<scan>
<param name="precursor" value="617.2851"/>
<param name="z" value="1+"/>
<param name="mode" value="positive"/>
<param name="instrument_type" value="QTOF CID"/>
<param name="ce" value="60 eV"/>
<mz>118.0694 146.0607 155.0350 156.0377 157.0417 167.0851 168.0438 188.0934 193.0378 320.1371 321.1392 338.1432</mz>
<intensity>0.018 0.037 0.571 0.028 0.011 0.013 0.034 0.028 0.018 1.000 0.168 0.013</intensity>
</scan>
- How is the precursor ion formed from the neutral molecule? [2M+Na]+
- Exact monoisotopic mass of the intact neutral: 297.1477
- Which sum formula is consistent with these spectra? C17H19N3O2
- Exercise: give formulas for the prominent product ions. 320.1371 C17H19N3NaO2+, 146.0607 C9H8NO+
- What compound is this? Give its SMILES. c1cc2cc(OCc3noc(C4CCCCC4)n3)ccc2[nH]1
